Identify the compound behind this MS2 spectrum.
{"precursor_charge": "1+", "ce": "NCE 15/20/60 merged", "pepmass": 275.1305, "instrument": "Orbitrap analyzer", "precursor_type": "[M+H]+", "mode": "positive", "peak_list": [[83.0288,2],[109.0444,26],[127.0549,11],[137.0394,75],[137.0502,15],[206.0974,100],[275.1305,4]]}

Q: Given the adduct [M+H]+, what is the neutral mass? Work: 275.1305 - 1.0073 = 274.1232 Da.
Formula: C14H15FN4O, +0.9 ppm, RDBE 9 (one of 7 candidates at 5 ppm).
Can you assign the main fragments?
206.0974 C12H13FNO+, loss of C2H3N3
137.0394 C8H6FO+, loss of C6H10N4
109.0444 C7H6F+, loss of C7H10N4O; fluorobenzyl
Suggested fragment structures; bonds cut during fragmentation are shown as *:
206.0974 *C1CC(NC(=O)c2ccc(F)c(C)c2)C1
137.0394 *C(=O)c1ccc(F)c(C)c1
109.0444 *c1ccc(F)c(C)c1
Annotation: Cc1cc(C(=O)NC2CC(n3cncn3)C2)ccc1F, C14H15FN4O
